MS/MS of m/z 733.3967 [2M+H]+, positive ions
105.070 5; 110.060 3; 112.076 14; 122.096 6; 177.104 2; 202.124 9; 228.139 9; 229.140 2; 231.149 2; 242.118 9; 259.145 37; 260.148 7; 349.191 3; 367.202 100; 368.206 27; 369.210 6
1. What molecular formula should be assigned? C22H26N2O3
2. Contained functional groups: amide, secondary amine, benzene ring, pyrrolidine
3. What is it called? rac-(3aR,5R,6aR)-N-({3-[(benzyloxy)methyl]phenyl}methyl)-hexahydro-2H-furo[3,2-b]pyrrole-5-carboxamide
4. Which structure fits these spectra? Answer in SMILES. O=C(NCc1cccc(COCc2ccccc2)c1)C1CC2OCCC2N1
5. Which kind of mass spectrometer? Bruker timsTOF Pro 2
6. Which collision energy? 40 eV
7. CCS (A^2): 258.8
